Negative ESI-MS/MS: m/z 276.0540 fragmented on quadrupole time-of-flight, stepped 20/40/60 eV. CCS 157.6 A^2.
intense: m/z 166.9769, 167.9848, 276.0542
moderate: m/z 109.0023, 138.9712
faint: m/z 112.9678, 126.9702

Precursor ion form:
[M-H]-
Ion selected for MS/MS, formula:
C9H9F3N5S-
What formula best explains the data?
C9H10F3N5S
Annotated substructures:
aniline nitrogen, pyrazole, trifluoromethyl
Identify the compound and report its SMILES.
Cc1c(CNc2nnc(C(F)(F)F)s2)cnn1C
